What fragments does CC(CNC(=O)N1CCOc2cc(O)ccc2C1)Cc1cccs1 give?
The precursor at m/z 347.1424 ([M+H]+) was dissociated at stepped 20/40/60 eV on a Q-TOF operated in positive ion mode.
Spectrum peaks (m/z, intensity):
dominant: 166.0873 [C9H12NO2+]
intermediate: 97.0113 [C5H5S+]; 121.0654 [C8H9O+]; 123.0448 [C7H7O2+]; 137.0607 [C8H9O2+]; 149.0605 [C9H9O2+]; 192.0663 [C10H10NO3+]; 225.1064 [C11H17N2OS+]; 347.1432 [C18H23N2O3S+]
minor: 91.0548 [C7H7+]; 107.0500 [C7H7O+]; 139.0583 [C8H11S+]; 156.0846 [C8H14NS+]
